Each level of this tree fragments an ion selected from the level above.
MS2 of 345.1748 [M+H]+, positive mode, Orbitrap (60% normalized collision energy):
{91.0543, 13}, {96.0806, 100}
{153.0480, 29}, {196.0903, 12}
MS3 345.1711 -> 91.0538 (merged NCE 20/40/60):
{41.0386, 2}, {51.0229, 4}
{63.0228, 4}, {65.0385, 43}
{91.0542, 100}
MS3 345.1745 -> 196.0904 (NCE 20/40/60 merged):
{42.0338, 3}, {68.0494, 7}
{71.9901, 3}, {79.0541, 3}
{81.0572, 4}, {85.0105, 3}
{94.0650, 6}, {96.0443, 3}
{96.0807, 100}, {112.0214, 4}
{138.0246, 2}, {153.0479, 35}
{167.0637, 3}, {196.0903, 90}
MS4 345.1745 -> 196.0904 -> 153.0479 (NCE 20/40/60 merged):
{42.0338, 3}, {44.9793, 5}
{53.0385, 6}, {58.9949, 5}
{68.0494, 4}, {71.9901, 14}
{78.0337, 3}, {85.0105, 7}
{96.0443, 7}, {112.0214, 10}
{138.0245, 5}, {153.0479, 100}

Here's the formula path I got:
C18H25N4OS+ -(C11H18N4OS)-> C7H7+
C18H25N4OS+ -(C9H11NO)-> C9H14N3S+ -(C2H5N)-> C7H9N2S+
What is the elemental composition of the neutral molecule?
C18H24N4OS
Translate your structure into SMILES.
Cc1nnc(C2CCN(CC(=O)Nc3ccc(C)c(C)c3)CC2)s1
